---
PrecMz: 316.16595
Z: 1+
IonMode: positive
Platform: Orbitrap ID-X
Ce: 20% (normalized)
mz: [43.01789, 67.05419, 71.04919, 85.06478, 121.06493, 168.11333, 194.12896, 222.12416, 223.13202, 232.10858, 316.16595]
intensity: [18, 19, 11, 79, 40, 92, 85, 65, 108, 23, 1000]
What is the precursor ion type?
[M+H]+
Deduce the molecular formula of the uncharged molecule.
C17H21N3O3
Product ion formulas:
222.12416 C11H16N3O2+; 194.12896 C10H16N3O+; 168.11333 C8H14N3O+; 121.06493 C8H9O+; 85.06478 C5H9O+
Substructure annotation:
amide; benzene ring; pyrazole
Can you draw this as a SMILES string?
CC(Oc1ccccc1)C(=O)Nc1cnn(CC2CCCO2)c1
